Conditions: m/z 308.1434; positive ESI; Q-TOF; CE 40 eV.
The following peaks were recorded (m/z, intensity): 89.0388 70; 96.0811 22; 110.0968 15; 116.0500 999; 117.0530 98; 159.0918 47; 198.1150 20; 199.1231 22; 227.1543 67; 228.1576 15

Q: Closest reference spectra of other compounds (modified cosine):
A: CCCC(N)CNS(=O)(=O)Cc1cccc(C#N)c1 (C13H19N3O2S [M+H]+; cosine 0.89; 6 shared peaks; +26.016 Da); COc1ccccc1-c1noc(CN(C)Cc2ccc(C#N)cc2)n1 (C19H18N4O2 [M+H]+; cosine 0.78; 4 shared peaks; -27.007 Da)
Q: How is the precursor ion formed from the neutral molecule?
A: [M+H]+
Q: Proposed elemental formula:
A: C15H21N3O2S
Q: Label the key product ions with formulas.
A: 116.0500 C8H6N+; 89.0388 C7H5+
Q: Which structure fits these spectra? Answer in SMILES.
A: C1(C(C)N)CCCN(S(=O)(=O)Cc2cccc(C#N)c2)C1
